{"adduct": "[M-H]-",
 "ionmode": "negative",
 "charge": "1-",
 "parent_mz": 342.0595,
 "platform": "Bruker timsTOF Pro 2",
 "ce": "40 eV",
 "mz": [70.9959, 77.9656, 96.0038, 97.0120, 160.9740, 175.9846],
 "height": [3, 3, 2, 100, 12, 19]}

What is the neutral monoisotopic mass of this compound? 343.0660. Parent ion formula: C13H16N3O4S2-. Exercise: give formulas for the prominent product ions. 175.9846 C5H6NO2S2-, 160.9740 C5H5O2S2-, 97.0120 C5H5S-. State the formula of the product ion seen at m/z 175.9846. C5H6NO2S2-. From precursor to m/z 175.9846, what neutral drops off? C8H10N2O2. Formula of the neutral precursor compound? C13H17N3O4S2. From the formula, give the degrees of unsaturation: 7. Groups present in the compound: carboxylic acid, sulfonamide, thiophene, pyrazole. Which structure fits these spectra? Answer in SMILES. Cc1ccsc1S(=O)(=O)NC(C(=O)O)c1c(C)nn(C)c1C.
